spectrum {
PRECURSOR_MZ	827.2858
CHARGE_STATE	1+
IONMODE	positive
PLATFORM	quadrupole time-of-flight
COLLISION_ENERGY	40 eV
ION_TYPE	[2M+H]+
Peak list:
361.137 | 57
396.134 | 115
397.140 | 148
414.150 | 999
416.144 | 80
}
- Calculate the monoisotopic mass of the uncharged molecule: 413.1409
- Deduce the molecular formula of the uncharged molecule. C21H23N3O4S
